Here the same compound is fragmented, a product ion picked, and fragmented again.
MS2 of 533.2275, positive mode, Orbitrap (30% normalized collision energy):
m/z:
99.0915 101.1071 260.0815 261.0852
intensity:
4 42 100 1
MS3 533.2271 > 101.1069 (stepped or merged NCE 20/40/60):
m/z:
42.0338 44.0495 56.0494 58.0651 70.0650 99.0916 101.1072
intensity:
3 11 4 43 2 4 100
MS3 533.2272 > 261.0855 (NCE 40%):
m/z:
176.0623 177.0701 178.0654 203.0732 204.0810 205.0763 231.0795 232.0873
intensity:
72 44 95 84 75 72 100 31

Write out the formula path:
C29H28F3N6O+ -(C24H15F3N4O)-> C5H13N2+
Precursor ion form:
[M+H]+
What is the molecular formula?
C29H27F3N6O
Structure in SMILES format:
Cc1ccc(C(=O)Nc2ccc(CN3CCN(C)CC3)c(C(F)(F)F)c2)cc1C#Cc1cnc2[nH]ncc2c1
